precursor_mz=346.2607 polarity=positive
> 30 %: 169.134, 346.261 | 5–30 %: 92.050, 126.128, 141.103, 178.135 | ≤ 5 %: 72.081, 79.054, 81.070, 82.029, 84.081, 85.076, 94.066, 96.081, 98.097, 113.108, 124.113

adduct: [M+H]+
neutral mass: 345.2529
formula: C19H31N5O
fragments: 178.135 C10H16N3+, 169.134 C9H17N2O+, 141.103 C7H13N2O+, 126.128 C8H16N+, 92.050 C6H6N+, 72.081 C4H10N+
smiles: CCN1CCCCC1CNC(=O)N1CCN(Cc2cccnc2)CC1
instrument: Bruker timsTOF Pro 2
collision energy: 20/40/60 eV combined
ccs: 191.9
